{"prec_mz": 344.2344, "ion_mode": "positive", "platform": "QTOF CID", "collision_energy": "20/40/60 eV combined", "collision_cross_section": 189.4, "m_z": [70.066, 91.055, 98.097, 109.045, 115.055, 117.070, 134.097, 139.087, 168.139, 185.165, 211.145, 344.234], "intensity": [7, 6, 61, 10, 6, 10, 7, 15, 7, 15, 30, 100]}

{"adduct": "[M+H]+", "fragments": "211.145 C11H19N2O2+; 185.165 C10H21N2O+; 98.097 C6H12N+", "formula": "C20H29N3O2", "smiles": "O=C(NC1CCN(CC2CCOC2)CC1)NC1CC1c1ccccc1"}
